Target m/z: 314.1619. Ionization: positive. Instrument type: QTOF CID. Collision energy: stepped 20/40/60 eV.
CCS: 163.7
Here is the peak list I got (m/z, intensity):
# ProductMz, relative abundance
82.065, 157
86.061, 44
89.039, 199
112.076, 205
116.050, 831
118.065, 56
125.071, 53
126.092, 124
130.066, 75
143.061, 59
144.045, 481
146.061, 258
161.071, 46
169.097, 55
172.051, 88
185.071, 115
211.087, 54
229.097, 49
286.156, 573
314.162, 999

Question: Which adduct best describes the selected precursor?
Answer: [M+H]+
Question: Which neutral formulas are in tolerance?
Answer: C8H21ClFN9O (+1.5 ppm), C16H19N5O2 (+2.4 ppm), C10H21F2N5O4 (-4.9 ppm), C15H23NO6 (+6.7 ppm), C13H23N5O2S (-8.4 ppm); 28 CHNOPSFCl formulas within 10 ppm
Question: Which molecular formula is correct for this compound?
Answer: C16H19N5O2
Question: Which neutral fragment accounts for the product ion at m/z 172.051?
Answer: C7H14N2O
Question: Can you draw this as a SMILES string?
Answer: CN1CCOC2CN(C(=O)c3ccccc3-n3ccnn3)CC21
Question: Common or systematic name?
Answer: 1-{2-[(4aS,7aR)-4-methyl-octahydropyrrolo[3,4-b][1,4]oxazine-6-carbonyl]phenyl}-1H-1,2,3-triazole
